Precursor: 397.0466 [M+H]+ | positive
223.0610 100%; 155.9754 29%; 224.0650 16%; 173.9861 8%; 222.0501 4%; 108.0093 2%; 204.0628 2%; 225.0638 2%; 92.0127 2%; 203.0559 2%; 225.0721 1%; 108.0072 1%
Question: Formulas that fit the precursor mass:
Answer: C17H11F3N2O4S (+0.4 ppm), C10H19F2N2O6PS2 (+0.8 ppm), C21H11F2O4P (+7.6 ppm), C11H11ClF6N4O3 (-7.7 ppm); 242 CHNOPSFCl formulas within 10 ppm
Question: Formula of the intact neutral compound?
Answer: C17H11F3N2O4S
Question: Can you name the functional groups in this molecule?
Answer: carboxylic acid; aniline nitrogen; sulfonamide; benzene ring; aryl fluoride
Question: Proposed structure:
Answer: O=C(O)c1cc(S(=O)(=O)Nc2ccccc2-c2cc(F)c(F)c(F)c2)c[nH]1
Question: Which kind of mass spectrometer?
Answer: Bruker timsTOF Pro 2
Question: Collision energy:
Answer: 40 eV
Question: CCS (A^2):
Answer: 178.0
